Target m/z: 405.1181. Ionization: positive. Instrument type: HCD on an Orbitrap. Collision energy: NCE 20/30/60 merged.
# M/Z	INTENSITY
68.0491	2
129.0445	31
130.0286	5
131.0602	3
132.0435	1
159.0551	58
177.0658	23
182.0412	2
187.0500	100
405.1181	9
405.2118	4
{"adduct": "[M+H]+", "formula": "C19H15F3N4O3", "smiles": "O=C(Cn1cnc2ccccc2c1=O)N1CC(Oc2ccnc(C(F)(F)F)c2)C1"}
